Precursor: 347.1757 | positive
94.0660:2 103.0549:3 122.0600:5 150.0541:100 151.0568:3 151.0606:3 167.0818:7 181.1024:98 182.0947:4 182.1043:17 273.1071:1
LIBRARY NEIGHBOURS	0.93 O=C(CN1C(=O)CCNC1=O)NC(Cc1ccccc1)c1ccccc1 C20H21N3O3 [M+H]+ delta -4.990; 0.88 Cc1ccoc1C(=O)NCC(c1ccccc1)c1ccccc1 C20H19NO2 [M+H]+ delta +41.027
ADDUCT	[M+H]+
CANDIDATE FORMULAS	C22H22N2O2 (+0.9 ppm), C10H26N4O9 (-4.5 ppm), C13H29Cl2FN4O (-5.3 ppm), C9H24F2N8O2S (-7.7 ppm), C14H23FN4O5 (+9.2 ppm); 55 CHNOPSFCl formulas within 10 ppm
FORMULA	C22H22N2O2
RDBE	13
SMILES	Cc1ccn(CC(=O)NC(C)(c2ccccc2)c2ccccc2)c(=O)c1
INSTRUMENT	Bruker timsTOF Pro 2
COLLISION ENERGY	20 eV
CCS	268.3
